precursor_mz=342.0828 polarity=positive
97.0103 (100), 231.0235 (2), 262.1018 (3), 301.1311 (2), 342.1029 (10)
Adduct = [M+H]+
Neutral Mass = 341.0756
Candidate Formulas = C15H19NO4S2 (-0.1 ppm), C9H18F3NO7S (-0.2 ppm), C13H13F2N5O2S (-0.8 ppm); 43 CHNOPSFCl formulas within 5 ppm
Formula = C15H19NO4S2
Precursor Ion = C15H20NO4S2+
Smiles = CCOc1ccc(OCC)c(S(=O)(=O)NCc2cccs2)c1
Instrument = Orbitrap ID-X
Collision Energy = NCE 20
